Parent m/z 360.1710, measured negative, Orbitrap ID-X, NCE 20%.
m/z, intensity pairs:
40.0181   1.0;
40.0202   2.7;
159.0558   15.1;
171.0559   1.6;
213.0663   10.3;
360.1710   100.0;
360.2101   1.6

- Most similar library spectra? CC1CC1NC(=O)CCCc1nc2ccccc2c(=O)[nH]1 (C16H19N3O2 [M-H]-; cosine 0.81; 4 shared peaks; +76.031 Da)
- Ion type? [M-H]-
- Formula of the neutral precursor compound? C22H23N3O2
- Main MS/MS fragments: 213.0663 C12H9N2O2-, 159.0558 C9H7N2O-
- Proposed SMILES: CC1CN(C(=O)CCCc2nc3ccccc3c(=O)[nH]2)Cc2ccccc21
